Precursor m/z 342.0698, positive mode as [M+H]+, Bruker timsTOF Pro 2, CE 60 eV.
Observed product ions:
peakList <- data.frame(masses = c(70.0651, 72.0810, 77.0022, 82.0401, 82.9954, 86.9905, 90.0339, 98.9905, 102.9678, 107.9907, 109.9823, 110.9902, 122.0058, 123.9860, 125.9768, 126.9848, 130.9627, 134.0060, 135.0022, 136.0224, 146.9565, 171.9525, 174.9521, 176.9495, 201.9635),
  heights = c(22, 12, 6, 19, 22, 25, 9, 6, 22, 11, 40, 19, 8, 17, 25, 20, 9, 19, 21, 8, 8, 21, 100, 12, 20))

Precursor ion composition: C12H16N5O3S2+
Any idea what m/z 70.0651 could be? C4H8N+
Suggest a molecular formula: C12H15N5O3S2
Degree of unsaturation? 8
Functional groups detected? amide; sulfonamide; pyrrolidine; thiophene
Give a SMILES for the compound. O=C(NCc1c[nH]nn1)c1sccc1S(=O)(=O)N1CCCC1
